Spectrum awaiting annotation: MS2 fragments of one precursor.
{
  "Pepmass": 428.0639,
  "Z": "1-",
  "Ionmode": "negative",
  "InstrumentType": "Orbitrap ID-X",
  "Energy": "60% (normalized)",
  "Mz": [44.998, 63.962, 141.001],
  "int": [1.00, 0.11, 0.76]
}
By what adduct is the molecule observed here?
[M+HCOO]-
Formula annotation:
C17H18FNO4S2
Write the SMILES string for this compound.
c1ccc(S(=O)(=O)C2CCN(S(=O)(=O)Cc3cccc(F)c3)C2)cc1
